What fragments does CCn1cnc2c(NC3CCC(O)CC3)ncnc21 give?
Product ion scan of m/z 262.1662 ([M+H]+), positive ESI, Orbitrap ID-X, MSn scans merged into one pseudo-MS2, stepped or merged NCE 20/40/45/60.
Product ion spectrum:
55.0290|3, 65.0133|18, 67.0290|7, 79.0539|3 (C6H7+), 81.0695|6 (C6H9+), 92.0242|16, 94.0399|4, 119.0352|43 (C5H3N4+), 136.0617|100 (C5H6N5+), 137.0457|9, 164.0931|82 (C7H10N5+), 262.1661|25 (C13H20N5O+)
